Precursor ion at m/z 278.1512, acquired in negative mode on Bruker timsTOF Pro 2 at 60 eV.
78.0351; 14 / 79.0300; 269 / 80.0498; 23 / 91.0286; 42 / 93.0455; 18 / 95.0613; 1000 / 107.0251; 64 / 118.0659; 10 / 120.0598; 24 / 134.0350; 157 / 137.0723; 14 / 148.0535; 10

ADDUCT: [M-H]-
CANDIDATE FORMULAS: C14H21N3O3 (+0.7 ppm), C8H22N7O2P (+4.4 ppm), C14H24ClF2N (+7.0 ppm); 11 CHNOPSFCl formulas within 10 ppm
FORMULA: C14H21N3O3
PRECURSOR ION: C14H20N3O3-
FRAGMENTS: 134.0350 C6H4N3O-, 95.0613 C5H7N2-, 79.0300 C4H3N2-
SMILES: Cc1[nH]nc(C(=O)NC2CC(O)C23CCOCC3)c1C
